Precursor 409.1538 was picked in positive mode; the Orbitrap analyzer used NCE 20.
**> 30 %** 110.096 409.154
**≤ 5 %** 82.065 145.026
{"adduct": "[M+H]+", "neutral_mass": "408.1461", "formula": "C21H20F4N2O2", "smiles": "Fc1cc(CN(C(=O)OC2CN3CCC2CC3)c2cccc(F)c2)cc(F)c1F", "name": "Tarafenacin"}
